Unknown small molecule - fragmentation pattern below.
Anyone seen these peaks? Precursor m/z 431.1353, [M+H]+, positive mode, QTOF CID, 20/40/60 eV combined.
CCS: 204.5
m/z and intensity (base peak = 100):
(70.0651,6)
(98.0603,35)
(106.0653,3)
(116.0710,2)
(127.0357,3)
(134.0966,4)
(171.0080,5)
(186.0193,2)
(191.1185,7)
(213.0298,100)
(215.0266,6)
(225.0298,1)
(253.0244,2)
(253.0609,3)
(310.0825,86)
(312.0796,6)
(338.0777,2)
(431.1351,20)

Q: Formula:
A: C21H20F2N4O2S
Q: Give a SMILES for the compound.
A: CC(C)(NCC(=O)Nc1nc(-c2ccc(F)c(F)c2)cs1)C(=O)Nc1ccccc1
